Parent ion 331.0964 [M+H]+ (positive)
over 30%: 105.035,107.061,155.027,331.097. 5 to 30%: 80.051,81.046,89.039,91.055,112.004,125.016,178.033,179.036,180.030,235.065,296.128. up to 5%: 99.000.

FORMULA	C16H15ClN4O2
FRAGMENTS	155.027 C8H8ClO+; 125.016 C7H6Cl+; 105.035 C7H5O+
DIAGNOSTIC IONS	125.016 = chlorobenzyl; 91.055 = benzyl/tropylium
RDBE	11
NAME	3-[(2-chloro-3-methoxyphenyl)methyl]-5-[1-(1H-pyrazol-1-yl)cyclopropyl]-1,2,4-oxadiazole
SMILES	COc1cccc(Cc2noc(C3(n4cccn4)CC3)n2)c1Cl
INSTRUMENT	Bruker timsTOF Pro 2
COLLISION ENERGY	stepped 20/40/60 eV
CCS	172.3
